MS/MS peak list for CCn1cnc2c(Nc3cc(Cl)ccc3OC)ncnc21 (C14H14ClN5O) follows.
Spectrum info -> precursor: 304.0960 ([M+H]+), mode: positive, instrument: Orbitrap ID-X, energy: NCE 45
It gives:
intense [> 30 %]: 272.0695 [C13H11ClN5+]
moderate [5–30 %]: 304.0959 [C14H15ClN5O+]; 244.0383 [C11H7ClN5+]; 276.0648 [C12H11ClN5O+]; 289.0725 [C13H12ClN5O+]
faint [≤ 5 %]: 234.0303; 261.0410 [C11H8ClN5O+]
